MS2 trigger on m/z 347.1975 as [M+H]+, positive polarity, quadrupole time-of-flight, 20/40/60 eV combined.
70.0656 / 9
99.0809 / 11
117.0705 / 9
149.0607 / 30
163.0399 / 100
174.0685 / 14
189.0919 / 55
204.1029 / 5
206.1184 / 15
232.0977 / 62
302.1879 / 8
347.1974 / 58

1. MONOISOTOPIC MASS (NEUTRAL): 346.1893
2. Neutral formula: C19H26N2O4
3. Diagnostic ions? 70.0656 = pyrrolinium (proline/pyrrolidine immonium)
4. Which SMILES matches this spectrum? O=C(NCC1CCOCC1)N1CCCC1c1cccc2c1OCCO2
5. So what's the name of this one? 2-(2,3-dihydro-1,4-benzodioxin-5-yl)-N-[(oxan-4-yl)methyl]pyrrolidine-1-carboxamide
